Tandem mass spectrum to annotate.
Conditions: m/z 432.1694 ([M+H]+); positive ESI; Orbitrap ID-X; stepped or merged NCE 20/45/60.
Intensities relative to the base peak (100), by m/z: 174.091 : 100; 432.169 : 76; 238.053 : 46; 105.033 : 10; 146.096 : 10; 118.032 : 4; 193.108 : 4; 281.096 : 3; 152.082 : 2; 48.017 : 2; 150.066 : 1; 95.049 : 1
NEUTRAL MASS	431.1627
PRECURSOR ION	C20H26N5O4S+
FRAGMENTS	238.053 C11H12NO3S+, 193.108 C9H13N4O+, 174.091 C11H12NO+, 146.096 C10H12N+, 118.032 C4H8NOS+, 105.033 C7H5O+
DIAGNOSTIC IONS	105.033 = benzoyl
FORMULA	C20H25N5O4S
RDBE	11
GROUPS	amide, methoxy, aniline nitrogen, sulfonamide, benzene ring, piperazine, pyrrolidine
SMILES	COc1ccc(N2CCN(C(=O)c3ccc(S(=O)(=O)N4CCCC4)cc3)CC2)nn1
